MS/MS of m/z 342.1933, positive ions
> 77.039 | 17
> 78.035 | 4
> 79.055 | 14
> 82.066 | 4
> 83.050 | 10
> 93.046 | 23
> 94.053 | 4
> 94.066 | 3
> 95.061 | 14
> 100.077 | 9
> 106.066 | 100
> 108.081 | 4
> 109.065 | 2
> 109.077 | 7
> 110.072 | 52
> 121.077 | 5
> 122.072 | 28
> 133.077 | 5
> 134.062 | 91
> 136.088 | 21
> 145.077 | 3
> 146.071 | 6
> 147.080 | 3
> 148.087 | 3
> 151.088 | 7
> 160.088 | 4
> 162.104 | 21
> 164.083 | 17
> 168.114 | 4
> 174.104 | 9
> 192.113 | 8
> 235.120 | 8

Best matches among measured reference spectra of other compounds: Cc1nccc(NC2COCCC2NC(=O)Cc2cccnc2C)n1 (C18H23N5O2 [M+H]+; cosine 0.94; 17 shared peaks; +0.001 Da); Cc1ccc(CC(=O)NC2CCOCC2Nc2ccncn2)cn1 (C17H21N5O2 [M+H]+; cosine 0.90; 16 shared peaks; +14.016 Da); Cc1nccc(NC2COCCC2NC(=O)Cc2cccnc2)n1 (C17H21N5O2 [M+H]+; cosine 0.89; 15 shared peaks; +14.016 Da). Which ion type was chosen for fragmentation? [M+H]+. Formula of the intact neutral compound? C18H23N5O2. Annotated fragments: 162.104 C9H12N3+, 136.088 C7H10N3+, 134.062 C8H8NO+, 122.072 C6H8N3+, 110.072 C5H8N3+, 106.066 C7H8N+, 93.046 C5H5N2+, 77.039 C6H5+. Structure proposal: Cc1nccc(NC2COCCC2NC(=O)Cc2cnccc2C)n1. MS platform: Bruker timsTOF Pro 2. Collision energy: 60 eV. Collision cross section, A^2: 176.2.
